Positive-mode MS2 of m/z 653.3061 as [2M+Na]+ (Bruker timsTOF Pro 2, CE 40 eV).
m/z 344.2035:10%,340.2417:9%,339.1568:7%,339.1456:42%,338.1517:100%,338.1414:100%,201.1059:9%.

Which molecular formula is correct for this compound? C17H21N3O3.
